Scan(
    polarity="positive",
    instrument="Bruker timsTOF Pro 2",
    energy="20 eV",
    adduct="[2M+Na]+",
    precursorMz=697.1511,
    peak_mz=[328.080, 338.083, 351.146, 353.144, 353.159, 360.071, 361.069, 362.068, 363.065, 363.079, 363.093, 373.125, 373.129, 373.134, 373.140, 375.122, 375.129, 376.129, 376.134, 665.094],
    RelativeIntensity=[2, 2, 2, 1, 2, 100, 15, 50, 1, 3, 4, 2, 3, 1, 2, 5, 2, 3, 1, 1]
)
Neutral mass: 337.0805. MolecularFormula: C13H15ClF3N3O2. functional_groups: amide; urea; benzene ring; trifluoromethyl; aryl chloride. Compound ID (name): N-[2-({[1-(4-chlorophenyl)-2,2,2-trifluoroethyl]carbamoyl}amino)ethyl]acetamide. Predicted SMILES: CC(=O)NCCNC(=O)NC(c1ccc(Cl)cc1)C(F)(F)F.
